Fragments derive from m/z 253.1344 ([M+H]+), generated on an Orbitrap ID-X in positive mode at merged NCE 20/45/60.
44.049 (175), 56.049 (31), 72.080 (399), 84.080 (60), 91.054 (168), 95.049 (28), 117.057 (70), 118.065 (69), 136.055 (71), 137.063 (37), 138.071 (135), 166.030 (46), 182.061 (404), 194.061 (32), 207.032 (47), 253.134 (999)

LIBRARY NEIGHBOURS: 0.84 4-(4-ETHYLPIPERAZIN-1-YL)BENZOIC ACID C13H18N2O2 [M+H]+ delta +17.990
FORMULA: C13H17FN2O2
FRAGMENTS: 182.061 C9H9FNO2+, 138.071 C8H9FN+, 136.055 C8H7FN+, 118.065 C8H8N+, 117.057 C8H7N+, 84.080 C5H10N+, 72.080 C4H10N+, 44.049 C2H6N+
SMILES: CCN1CCN(c2ccc(C(=O)O)cc2F)CC1
